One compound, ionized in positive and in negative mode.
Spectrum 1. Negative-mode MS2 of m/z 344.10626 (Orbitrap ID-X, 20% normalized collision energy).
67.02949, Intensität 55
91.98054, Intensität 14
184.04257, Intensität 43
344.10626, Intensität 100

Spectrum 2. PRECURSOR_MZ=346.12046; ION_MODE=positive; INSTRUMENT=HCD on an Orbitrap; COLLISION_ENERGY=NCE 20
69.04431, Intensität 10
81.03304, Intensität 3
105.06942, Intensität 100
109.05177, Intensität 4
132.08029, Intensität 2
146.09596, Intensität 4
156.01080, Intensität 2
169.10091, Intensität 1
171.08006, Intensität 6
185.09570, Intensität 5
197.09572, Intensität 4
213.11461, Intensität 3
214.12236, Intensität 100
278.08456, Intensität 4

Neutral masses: 345.1135 from 344.10626 as [M-H]-, 345.1132 from 346.12046 as [M+H]+.
Elemental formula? C17H19N3O3S
Annotate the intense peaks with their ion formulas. from the [M+H]+ precursor, 278.08456 C14H16NO3S+, 109.05177 C6H7NO+, 105.06942 C8H9+, 69.04431 C3H5N2+
Structural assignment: O=S(=O)(Cc1cccc(C)c1)NCC(c1ccco1)n1cccn1
